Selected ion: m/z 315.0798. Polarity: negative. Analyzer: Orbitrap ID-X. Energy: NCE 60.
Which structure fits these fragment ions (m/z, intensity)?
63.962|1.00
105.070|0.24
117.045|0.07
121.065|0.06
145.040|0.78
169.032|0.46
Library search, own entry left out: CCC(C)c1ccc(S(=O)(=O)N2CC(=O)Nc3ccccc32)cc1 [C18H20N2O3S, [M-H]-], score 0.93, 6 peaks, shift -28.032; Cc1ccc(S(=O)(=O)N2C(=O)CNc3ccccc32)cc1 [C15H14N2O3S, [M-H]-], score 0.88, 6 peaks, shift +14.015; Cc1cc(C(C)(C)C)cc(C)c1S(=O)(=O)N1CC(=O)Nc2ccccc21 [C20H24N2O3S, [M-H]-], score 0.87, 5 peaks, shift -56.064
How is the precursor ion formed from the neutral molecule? [M-H]-
From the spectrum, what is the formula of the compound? C16H16N2O3S
Product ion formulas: 169.032 C8H9O2S-, 145.040 C8H5N2O-, 117.045 C7H5N2-, 105.070 C8H9-, 63.962 O2S-
Index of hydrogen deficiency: 10
Elucidated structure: Cc1ccc(S(=O)(=O)N2CC(=O)Nc3ccccc32)cc1C
